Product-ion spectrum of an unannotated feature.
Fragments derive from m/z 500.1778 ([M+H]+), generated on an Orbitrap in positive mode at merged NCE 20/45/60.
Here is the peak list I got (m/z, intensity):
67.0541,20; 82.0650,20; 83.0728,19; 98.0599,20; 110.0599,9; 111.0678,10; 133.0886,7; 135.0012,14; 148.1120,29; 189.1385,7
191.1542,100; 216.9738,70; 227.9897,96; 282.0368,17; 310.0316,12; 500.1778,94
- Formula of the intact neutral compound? C24H29N5O3S2
- SMILES: Cc1cccc(N2CCN(C(=O)C3CCN(S(=O)(=O)c4cccc5nsnc45)CC3)CC2)c1C
- What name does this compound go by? 4-({4-[4-(2,3-DIMETHYLPHENYL)PIPERAZINE-1-CARBONYL]PIPERIDIN-1-YL}SULFONYL)-2,1,3-BENZOTHIADIAZOLE
